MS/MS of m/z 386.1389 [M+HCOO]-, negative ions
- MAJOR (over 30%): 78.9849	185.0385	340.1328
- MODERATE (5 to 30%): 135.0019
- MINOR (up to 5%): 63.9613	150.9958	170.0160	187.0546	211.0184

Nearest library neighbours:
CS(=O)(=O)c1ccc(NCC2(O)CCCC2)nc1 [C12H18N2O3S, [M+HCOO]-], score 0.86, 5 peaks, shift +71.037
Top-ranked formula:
C15H23N3O4S
Assign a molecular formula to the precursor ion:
C16H24N3O6S-
Assign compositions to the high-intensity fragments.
340.1328 C15H22N3O4S-, 185.0385 C7H9N2O2S-, 78.9849 CH3O2S-
Assigned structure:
COCC1(CNC(=O)NCc2ncccc2S(C)(=O)=O)CCC1
Instrument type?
Bruker timsTOF Pro 2
Collision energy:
stepped 20/40/60 eV
Collision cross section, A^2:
199.8
